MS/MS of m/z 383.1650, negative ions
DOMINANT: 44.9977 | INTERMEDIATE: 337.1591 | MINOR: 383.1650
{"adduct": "[M+HCOO]-", "formula": "C17H26N2O3S", "precursor_ion": "C18H27N2O5S-", "fragments": "337.1591 C17H25N2O3S-", "groups": "amide, sulfonamide, benzene ring, piperidine", "smiles": "CCC(NC(=O)C1CCCN(S(C)(=O)=O)C1)c1ccc(C)cc1", "instrument": "Orbitrap ID-X", "collision_energy": "NCE 15"}
